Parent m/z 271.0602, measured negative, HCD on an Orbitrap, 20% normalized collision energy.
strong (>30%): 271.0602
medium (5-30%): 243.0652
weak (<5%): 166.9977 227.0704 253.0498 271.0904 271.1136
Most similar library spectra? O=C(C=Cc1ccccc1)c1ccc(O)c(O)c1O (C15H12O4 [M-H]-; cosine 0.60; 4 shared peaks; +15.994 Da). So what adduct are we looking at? [M-H]-. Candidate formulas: C9H13N4O4P (+0.1 ppm), C10H13ClN4O3 (-0.5 ppm), C6H11F3N6OS (+2.8 ppm), C15H12O5 (-3.7 ppm); 17 CHNOPSFCl formulas within 5 ppm. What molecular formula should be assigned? C15H12O5. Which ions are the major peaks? 253.0498 C15H9O4-, 243.0652 C14H11O4-. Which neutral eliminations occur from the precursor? H2O (water) to 253.0498, CO (carbon monoxide) to 243.0652. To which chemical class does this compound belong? Phenylpropanoids and polyketides / Flavonoids. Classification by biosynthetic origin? Shikimates and Phenylpropanoids; Flavonoids; Flavanones. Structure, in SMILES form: O=C1CC(c2ccccc2)Oc2cc(O)c(O)c(O)c21. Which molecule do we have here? (2S)-dihydrobaicalein.
